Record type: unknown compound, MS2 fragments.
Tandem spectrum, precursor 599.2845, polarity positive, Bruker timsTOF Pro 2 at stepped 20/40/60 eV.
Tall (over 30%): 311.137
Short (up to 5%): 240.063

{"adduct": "[2M+Na]+", "precursor_ion": "C32H40N4NaO6+", "fragments": "311.137 C16H20N2NaO3+", "formula": "C16H20N2O3", "groups": "amide; benzene ring; pyrrolidine", "smiles": "O=C(Nc1ccccc1C(=O)N1CCCC1)C1CCCO1", "name": "N-[2-(pyrrolidine-1-carbonyl)phenyl]oxolane-2-carboxamide"}
